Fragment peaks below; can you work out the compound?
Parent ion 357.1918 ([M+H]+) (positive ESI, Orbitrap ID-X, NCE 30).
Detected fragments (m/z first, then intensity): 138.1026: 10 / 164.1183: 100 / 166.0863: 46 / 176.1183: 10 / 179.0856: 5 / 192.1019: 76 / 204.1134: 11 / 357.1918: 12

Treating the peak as [M+H]+ leaves a neutral of 357.1918 - 1.0073 = 356.1845 Da.
Formula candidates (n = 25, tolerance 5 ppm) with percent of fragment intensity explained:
C19H24N4O3 -0.9 ppm, 100%
C14H25ClN8O +1.5 ppm, 98%
C13H25N8O2P +2.0 ppm, 100%
C12H21FN10O2 +3.4 ppm, 100%
Result: C19H24N4O3 (-0.9 ppm, RDBE 10). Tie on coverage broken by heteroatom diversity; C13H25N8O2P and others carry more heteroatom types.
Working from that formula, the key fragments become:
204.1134 C11H14N3O+, loss of C8H11NO2
192.1019 C11H14NO2+, loss of C8H11N3O
176.1183 C10H14N3+, loss of C9H11NO3
166.0863 C9H12NO2+, loss of C10H13N3O
164.1183 C9H14N3+, loss of C10H11NO3
138.1026 C7H12N3+, loss of C12H13NO3
Which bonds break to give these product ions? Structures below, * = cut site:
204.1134 *CCC(C(*)=O)N(C)c1nc(C)cc(C)n1
176.1183 *CCC(*)N(C)c1nc(C)cc(C)n1
166.0863 *CN(*)c1cc(OC)cc(OC)c1
164.1183 *CC(*)N(C)c1nc(C)cc(C)n1
Assigned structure COc1cc(OC)cc(N2CCC(N(C)c3nc(C)cc(C)n3)C2=O)c1; molecular formula C19H24N4O3.
